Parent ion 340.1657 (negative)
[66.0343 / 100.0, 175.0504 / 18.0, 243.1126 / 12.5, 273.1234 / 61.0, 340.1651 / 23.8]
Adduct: [M-H]-
Neutral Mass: 341.1739
Candidate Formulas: C15H27F3NO2P (-0.5 ppm), C17H25F2N3S (-2.2 ppm), C19H23N3O3 (-2.8 ppm), C10H25FN7O3P (-3.2 ppm); 19 CHNOPSFCl formulas within 5 ppm
Formula: C19H23N3O3
Fragments: 273.1234 C15H17N2O3-, 175.0504 C9H7N2O2-, 66.0343 C4H4N-
Smiles: CNC(=O)c1cccc(NC(=O)CC2(n3cccc3)CCOCC2)c1
Instrument: Orbitrap ID-X
Collision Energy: 30% (normalized)
